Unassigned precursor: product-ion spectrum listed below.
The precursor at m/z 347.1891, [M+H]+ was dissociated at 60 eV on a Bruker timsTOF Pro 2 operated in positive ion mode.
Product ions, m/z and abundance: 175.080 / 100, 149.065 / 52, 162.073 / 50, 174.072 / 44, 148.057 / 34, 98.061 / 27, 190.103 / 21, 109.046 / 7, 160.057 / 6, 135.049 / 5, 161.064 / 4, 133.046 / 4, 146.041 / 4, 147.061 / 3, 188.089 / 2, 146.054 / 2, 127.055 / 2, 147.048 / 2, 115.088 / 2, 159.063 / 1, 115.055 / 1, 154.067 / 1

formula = C18H23FN4O2
smiles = CC(Cc1cn(C)c2ccc(F)cc12)NC(=O)NC1CC(=O)N(C)C1
